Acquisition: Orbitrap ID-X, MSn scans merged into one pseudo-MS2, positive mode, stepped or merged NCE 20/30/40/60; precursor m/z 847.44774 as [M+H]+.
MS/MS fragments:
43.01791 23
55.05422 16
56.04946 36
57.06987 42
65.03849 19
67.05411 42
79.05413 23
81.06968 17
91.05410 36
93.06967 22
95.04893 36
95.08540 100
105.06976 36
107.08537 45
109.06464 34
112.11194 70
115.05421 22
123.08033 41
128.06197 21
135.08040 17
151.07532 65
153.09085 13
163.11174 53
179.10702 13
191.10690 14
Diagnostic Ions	57.06987 = butyl cation
Formula	C46H62N4O11
Rdbe	18
Class	Phenylpropanoids and polyketides > Macrolactams
Smiles	COC1C=COC2(C)Oc3c(C)c(O)c4c(O)c(c5c(c4c3C2=O)=NC2(CCN(CC(C)C)CC2)N=5)NC(=O)C(C)=CC=CC(C)C(O)C(C)C(O)C(C)C(OC(C)=O)C1C
Name	rifabutin
